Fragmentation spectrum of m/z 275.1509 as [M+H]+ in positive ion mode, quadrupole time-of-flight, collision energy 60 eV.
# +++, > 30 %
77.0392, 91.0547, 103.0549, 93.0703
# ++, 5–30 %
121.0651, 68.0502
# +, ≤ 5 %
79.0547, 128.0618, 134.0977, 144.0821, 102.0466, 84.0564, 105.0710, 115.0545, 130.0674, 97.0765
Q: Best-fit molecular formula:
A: C14H18N4O2
Q: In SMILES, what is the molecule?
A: N(C)(Cc1cn(C)nn1)C(C(=O)O)c1ccccc1C
